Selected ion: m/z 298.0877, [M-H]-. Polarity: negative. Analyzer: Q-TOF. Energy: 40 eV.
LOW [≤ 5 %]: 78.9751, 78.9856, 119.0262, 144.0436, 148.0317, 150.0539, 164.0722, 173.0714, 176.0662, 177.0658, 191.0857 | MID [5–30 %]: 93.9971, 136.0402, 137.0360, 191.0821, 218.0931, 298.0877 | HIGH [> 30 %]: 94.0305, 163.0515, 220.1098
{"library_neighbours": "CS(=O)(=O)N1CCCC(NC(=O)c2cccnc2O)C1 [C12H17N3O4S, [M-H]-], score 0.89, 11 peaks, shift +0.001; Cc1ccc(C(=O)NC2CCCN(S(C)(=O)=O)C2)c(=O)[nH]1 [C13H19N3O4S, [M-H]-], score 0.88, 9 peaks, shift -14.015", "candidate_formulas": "C11H15FN5O2P (+0.8 ppm), C12H17N3O4S (+3.3 ppm), C12H18ClN5S (-7.2 ppm), C18H12F3N (+9.3 ppm); 41 CHNOPSFCl formulas within 10 ppm", "formula": "C12H17N3O4S", "fragments": "220.1098 C11H14N3O2-, 191.0821 C10H11N2O2-, 163.0515 C8H7N2O2-, 137.0360 C6H5N2O2-, 94.0305 C5H4NO-", "smiles": "CS(=O)(=O)N1CCC(NC(=O)c2ncccc2O)CC1", "name": "3-hydroxy-N-(1-methanesulfonylpiperidin-4-yl)pyridine-2-carboxamide"}
